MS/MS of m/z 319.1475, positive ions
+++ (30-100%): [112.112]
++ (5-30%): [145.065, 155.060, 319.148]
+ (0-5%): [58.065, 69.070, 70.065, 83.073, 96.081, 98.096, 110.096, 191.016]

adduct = [M+H]+
candidate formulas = C17H22N2O2S (+0.1 ppm), C15H16F2N6 (-0.7 ppm), C19H23ClO2 (+4.9 ppm); 23 CHNOPSFCl formulas within 5 ppm
formula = C17H22N2O2S
precursor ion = C17H23N2O2S+
smiles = C1CC(CNS(=O)(=O)c2cccc3ccccc23)CCN1C
instrument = Orbitrap ID-X
collision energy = NCE 45
